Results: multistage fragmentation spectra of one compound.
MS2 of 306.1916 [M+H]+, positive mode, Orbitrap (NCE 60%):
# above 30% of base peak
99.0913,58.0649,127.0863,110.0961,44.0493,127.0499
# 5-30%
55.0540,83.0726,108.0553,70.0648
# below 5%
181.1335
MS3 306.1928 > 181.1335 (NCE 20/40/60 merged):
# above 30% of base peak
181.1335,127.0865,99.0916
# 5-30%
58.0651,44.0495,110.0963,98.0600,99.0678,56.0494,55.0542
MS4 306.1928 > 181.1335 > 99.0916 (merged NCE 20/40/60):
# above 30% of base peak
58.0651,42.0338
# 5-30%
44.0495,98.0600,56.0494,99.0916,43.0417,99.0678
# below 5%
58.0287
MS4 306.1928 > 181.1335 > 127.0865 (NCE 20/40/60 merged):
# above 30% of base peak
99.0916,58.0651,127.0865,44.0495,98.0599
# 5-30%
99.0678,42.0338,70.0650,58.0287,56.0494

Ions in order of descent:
C15H24N5O2+ -(C5H7N3O)-> C10H17N2O+ -(C5H6O)-> C5H11N2+
C15H24N5O2+ -(C5H7N3O)-> C10H17N2O+ -(C4H6)-> C6H11N2O+
1. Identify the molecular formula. C15H23N5O2
2. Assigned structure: CN1CCC(N2CCC(NC(=O)c3cn(C)cn3)CC2)C1=O
